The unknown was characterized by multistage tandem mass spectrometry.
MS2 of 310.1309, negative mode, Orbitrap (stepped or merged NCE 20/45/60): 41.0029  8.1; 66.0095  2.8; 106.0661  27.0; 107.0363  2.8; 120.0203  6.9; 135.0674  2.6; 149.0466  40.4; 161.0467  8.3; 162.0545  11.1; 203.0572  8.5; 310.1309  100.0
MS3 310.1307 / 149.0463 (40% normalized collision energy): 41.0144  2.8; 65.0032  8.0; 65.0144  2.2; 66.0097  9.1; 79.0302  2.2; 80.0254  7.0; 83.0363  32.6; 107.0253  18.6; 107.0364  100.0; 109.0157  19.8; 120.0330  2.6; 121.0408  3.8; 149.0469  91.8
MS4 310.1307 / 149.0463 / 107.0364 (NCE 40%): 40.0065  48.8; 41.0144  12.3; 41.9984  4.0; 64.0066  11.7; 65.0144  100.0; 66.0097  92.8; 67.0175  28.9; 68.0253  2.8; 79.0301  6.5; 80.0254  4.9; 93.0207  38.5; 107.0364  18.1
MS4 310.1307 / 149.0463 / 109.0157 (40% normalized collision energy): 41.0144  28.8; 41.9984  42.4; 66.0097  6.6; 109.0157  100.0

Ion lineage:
C16H16N5O2-, minus C10H11NO gives C6H5N4O-, minus C2H2O gives C4H3N4-
C16H16N5O2-, minus C10H11NO gives C6H5N4O-, minus C3H4 gives C3HN4O-
Identify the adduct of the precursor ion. [M-H]-
What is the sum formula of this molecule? C16H17N5O2
In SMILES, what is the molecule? Cc1ccc(NC(=O)CCc2c(C)nc3nc[nH]n3c2=O)cc1
